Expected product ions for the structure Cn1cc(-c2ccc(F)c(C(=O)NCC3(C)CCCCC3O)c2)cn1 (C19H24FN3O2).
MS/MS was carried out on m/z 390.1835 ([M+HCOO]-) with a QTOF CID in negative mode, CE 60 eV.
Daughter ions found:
# ABUNDANT, >30%
155.0615 [C10H7N2-]
# LESS ABUNDANT, 5-30%
111.0813 [C7H11O-]	113.0261	128.0503	133.0317	175.0667 [C10H8FN2-]
# LOW ABUNDANCE, <5%
139.0294 [C9H3N2-]	148.0549 [C9H7FN-]
